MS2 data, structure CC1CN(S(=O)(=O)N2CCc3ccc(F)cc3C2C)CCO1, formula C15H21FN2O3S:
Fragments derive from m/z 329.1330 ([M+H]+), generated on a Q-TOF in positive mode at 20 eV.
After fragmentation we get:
84.081 11 C5H10N+
98.060 31 C5H8NO+
100.076 14 C5H10NO+
149.077 56 C10H10F+
164.038 21 C5H10NO3S+
164.088 41 C10H11FN+
228.050 14 C10H11FNO2S+
329.134 100 C15H22FN2O3S+
CCS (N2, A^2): 167.0
